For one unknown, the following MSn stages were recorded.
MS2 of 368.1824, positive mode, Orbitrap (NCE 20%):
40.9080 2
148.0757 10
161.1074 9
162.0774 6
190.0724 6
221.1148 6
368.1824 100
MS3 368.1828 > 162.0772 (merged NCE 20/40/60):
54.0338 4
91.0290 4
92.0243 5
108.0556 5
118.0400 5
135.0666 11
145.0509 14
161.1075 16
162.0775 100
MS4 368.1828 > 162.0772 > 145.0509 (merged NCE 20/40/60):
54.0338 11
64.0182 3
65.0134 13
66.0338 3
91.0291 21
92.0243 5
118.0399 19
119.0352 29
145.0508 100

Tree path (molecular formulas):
C18H22N7O2+ -(C11H14N2O2)-> C7H8N5+ -(H3N)-> C7H5N4+
How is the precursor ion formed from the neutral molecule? [M+H]+. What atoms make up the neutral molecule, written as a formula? C18H21N7O2. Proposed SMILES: CC(C(=O)N(C)C1CCOC1c1cccnc1)n1cnc2c(N)ncnc21.
